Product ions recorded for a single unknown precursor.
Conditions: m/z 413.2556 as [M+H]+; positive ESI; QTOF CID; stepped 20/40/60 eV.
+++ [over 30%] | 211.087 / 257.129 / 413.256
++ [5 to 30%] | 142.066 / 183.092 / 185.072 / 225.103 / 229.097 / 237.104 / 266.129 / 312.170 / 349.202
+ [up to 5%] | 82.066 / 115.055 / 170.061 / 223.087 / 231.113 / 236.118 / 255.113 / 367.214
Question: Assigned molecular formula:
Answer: C23H32N4O3
Question: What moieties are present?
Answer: ester, amide, tertiary amine, aniline nitrogen, benzene ring, pyridine, piperazine
Question: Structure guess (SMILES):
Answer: CCOC(=O)c1c(N2CCN(CC(=O)NC(C)CC)CC2)nc2ccccc2c1C
Question: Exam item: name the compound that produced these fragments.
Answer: ethyl 2-(4-{[(butan-2-yl)carbamoyl]methyl}piperazin-1-yl)-4-methylquinoline-3-carboxylate
